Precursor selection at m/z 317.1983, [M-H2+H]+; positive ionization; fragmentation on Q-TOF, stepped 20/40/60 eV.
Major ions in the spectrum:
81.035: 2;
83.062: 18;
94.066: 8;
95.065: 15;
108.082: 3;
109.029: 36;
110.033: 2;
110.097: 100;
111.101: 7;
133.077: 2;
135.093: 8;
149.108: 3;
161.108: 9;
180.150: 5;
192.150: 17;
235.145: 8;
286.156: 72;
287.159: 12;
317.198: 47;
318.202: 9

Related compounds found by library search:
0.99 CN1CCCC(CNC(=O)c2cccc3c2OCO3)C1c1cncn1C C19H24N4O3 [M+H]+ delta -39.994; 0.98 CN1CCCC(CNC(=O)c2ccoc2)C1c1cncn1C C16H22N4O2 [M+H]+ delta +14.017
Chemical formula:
C17H26N4O2
Which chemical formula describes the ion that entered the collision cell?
C17H25N4O2+
Can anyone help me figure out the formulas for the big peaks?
286.156 C16H20N3O2+; 192.150 C11H18N3+; 161.108 C10H13N2+; 110.097 C7H12N+; 83.062 C4H7N2+
Report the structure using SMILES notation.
Cc1noc(C)c1CCNCC1CCCOC1c1cnn(C)c1
